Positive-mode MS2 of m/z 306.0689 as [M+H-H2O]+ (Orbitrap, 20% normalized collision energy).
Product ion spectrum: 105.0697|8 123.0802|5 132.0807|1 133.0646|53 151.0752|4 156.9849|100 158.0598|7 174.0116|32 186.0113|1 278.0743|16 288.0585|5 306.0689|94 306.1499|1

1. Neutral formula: C16H15ClFNO3
2. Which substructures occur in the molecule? amide; alcohol; benzene ring; furan; aryl fluoride; aryl chloride
3. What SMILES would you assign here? C(=O)(NCC1(O)CCCc2occc21)c1c(F)cccc1Cl
